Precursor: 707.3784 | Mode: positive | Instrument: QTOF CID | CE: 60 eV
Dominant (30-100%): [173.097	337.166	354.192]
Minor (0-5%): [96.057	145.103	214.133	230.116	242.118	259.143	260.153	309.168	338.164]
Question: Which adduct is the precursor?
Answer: [2M+H]+
Question: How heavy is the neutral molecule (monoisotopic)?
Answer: 353.1852
Question: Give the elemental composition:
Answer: C19H23N5O2
Question: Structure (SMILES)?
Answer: n12c(C)nnc1CN(C(=O)c1ccc(C3CCCC3)cc1)C(C(N)=O)C2
Question: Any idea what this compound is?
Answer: 7-(4-cyclopentylbenzoyl)-3-methyl-5H,6H,7H,8H-[1,2,4]triazolo[4,3-a]pyrazine-6-carboxamide
